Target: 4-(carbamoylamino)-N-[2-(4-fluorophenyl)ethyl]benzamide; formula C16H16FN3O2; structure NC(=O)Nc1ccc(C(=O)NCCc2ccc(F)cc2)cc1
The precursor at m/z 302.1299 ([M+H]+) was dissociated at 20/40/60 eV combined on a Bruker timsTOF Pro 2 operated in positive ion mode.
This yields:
(77.0389 39),(103.0545 81),(120.0450 44),(123.0610 66),(146.0246 35),(163.0507 66),(285.1036 23),(302.1302 100)
